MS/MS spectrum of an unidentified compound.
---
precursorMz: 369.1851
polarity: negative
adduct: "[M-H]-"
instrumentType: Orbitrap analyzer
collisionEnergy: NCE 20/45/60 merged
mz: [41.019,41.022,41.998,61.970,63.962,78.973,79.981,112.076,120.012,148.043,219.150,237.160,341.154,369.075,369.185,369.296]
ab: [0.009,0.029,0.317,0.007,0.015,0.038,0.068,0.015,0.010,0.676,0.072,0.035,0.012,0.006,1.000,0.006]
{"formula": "C18H30N2O4S", "smiles": "O=C(NC1CCC(C(=O)NS(=O)(=O)CC2CCC2)CC1)C1CCCC1"}
